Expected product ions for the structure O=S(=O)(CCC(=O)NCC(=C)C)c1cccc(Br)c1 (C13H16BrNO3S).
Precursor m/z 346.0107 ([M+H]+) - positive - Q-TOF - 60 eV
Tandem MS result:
# m/z	Rel. Int. [%]
174.922	100
96.004	80
154.950	74
202.917	65
72.082	16
94.996	15
130.949	15
158.945	12
122.892	7
182.954	5
76.031	3
